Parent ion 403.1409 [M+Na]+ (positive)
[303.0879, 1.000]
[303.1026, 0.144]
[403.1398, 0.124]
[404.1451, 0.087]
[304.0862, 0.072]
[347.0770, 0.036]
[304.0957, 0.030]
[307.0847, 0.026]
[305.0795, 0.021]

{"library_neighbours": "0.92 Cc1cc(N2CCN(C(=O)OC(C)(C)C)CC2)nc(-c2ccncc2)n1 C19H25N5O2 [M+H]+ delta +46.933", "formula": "C19H25ClN2O4", "fragments": "347.0770 C15H17ClN2NaO4+, 303.0879 C14H17ClN2NaO2+", "rdbe": "8", "smiles": "CC(C)(C)OC(=O)N1CCC2(CC1)CCN2C(=O)c1ccc(O)c(Cl)c1", "name": "tert-butyl 1-(3-chloro-4-hydroxybenzoyl)-1,7-diazaspiro[3.5]nonane-7-carboxylate", "instrument": "Bruker timsTOF Pro 2", "collision_energy": "20 eV", "ccs": "199.7"}
